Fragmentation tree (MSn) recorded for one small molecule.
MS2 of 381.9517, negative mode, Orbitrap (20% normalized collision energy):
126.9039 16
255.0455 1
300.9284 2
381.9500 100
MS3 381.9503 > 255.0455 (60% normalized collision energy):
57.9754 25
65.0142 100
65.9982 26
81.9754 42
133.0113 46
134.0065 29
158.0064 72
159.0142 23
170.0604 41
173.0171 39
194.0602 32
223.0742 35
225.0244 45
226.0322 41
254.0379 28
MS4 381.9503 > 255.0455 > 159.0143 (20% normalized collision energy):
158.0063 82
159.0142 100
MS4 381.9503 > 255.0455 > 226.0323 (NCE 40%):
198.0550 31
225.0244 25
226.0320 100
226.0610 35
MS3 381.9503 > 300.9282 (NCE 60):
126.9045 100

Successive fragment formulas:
C13H9IN3OS- -(I)-> C13H9N3OS- -(C4H4N2O)-> C9H5NS-
C13H9IN3OS- -(I)-> C13H9N3OS- -(HN2)-> C13H8NOS-
What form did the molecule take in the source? [M-H]-. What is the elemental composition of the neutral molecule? C13H10IN3OS. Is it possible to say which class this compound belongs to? Azoles / Thiazoles. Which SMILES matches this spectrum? CC1=NN(c2nc(-c3ccc(I)cc3)cs2)C(=O)C1.
